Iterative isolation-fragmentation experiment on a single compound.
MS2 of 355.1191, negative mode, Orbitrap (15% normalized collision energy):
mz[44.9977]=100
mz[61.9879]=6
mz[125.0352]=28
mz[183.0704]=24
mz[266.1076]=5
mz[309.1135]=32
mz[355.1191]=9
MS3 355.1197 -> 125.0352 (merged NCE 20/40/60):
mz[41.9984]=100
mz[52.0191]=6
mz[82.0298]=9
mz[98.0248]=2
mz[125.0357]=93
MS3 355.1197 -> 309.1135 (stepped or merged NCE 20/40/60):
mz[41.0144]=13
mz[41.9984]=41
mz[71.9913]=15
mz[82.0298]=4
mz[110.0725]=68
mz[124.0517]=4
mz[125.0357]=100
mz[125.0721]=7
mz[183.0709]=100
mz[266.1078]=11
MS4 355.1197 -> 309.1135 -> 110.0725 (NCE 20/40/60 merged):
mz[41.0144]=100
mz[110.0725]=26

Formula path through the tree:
C13H19N6O4S- -(C8H14N4O2S)-> C5H5N2O2-
C13H19N6O4S- -(CH2O2)-> C12H17N6O2S- -(C7H9N3O2S)-> C5H8N3-
Which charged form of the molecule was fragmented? [M+HCOO]-. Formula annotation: C12H18N6O2S. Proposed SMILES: Cc1nsc(N2CCN(C(=O)C3(NC(N)=O)CC3)CC2)n1.
